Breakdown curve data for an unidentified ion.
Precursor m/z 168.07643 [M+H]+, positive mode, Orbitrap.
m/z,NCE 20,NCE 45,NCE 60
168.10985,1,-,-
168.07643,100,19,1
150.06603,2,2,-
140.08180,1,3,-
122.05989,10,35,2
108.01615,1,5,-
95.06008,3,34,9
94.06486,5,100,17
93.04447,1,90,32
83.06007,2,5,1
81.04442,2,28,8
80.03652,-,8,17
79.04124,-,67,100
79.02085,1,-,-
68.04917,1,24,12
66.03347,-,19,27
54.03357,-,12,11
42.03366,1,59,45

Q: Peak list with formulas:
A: 93.04447 C5H5N2+, 81.04442 C4H5N2+, 80.03652 C4H4N2+, 42.03366 C2H4N+
Q: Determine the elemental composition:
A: C7H9N3O2
Q: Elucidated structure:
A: CN(C)c1ccc(C(=O)O)nn1
